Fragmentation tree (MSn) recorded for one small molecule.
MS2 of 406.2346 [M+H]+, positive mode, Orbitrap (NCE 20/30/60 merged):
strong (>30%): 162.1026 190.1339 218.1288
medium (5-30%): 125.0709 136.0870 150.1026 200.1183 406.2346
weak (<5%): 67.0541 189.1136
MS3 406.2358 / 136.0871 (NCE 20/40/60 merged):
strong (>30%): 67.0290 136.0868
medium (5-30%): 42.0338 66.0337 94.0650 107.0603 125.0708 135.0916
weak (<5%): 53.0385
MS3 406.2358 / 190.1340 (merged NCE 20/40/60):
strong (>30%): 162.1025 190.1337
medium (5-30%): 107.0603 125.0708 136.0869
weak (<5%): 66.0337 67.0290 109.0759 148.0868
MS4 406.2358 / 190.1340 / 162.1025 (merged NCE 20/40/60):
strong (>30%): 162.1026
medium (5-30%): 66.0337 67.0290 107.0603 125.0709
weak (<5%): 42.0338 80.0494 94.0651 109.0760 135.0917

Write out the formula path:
C22H28N7O+, minus C15H18N4O gives C7H10N3+
C22H28N7O+, minus C11H12N4O gives C11H16N3+, minus C2H4 gives C9H12N3+
FORMULA	C22H27N7O
SMILES	Cc1cc(C)nc(N2CCCC(C(=O)Nc3n[nH]c(CCc4ccccc4)n3)C2)n1
